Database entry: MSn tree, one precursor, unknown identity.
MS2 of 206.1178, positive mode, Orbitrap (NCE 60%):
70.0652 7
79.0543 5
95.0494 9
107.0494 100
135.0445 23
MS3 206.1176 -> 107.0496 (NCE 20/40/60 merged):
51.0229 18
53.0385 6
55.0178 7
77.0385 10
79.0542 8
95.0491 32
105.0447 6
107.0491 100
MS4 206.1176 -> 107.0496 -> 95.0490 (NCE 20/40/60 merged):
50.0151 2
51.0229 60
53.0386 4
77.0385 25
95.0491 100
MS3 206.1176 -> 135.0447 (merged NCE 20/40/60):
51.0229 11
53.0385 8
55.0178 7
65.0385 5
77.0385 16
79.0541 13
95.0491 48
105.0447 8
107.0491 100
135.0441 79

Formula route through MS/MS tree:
C12H16NO2+ -(C5H9NO)-> C7H7O+ -(C)-> C6H7O+
C12H16NO2+ -(C4H9N)-> C8H7O2+
- Precursor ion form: [M+H]+
- So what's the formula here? C12H15NO2
- Enter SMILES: O=C(O)c1ccc(CN2CCCC2)cc1
